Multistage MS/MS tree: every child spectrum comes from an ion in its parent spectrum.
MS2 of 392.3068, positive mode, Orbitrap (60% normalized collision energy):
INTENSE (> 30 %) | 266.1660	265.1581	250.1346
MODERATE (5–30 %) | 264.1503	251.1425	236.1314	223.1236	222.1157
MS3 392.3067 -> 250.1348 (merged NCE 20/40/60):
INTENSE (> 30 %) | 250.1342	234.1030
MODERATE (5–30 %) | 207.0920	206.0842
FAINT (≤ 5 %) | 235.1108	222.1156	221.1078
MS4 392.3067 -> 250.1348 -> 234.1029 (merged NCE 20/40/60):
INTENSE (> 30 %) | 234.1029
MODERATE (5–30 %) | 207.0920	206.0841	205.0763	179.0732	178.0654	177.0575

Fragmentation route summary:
C26H38N3+ -(C10H22)-> C16H16N3+ -(CH4)-> C15H12N3+
1. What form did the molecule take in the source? [M]+
2. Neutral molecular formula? C26H38N3+
3. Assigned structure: CCCCCCCCC[n+]1c2cc(N(C)C)ccc2cc2ccc(N(C)C)cc21
